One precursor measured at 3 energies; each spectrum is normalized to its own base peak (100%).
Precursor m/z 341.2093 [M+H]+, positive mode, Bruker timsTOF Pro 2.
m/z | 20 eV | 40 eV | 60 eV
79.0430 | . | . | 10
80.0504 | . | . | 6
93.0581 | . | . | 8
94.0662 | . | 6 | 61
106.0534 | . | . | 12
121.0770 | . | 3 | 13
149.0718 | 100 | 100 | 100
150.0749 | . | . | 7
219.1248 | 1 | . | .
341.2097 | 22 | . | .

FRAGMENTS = 149.0718 C8H9N2O+; 121.0770 C7H9N2+; 106.0534 C6H6N2+; 94.0662 C6H8N+; 79.0430 C5H5N+
FORMULA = C18H24N6O
SMILES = Cc1ccc(NC2CCN(C(=O)c3ccc(N(C)C)nc3)CC2)nn1
